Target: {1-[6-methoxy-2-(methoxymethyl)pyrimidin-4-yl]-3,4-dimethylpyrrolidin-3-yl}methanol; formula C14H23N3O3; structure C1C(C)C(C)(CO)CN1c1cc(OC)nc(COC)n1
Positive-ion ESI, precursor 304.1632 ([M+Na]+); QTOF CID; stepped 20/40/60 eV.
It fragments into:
major [over 30%]: 216.1131,304.1654
moderate [5 to 30%]: 117.0441,145.0414,262.1164
